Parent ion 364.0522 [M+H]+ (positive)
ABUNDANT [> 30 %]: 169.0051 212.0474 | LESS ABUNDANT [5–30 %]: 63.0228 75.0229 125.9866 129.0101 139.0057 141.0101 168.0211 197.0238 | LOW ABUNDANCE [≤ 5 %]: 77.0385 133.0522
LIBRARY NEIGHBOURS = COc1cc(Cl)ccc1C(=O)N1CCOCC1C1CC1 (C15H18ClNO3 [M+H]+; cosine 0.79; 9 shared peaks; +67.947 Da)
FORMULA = C16H14ClN3O3S
SMILES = COc1cc(Cl)ccc1C(=O)NCCn1cnc2ccsc2c1=O
INSTRUMENT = Orbitrap ID-X, MSn scans merged into one pseudo-MS2
COLLISION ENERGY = merged NCE 20/30/40/60
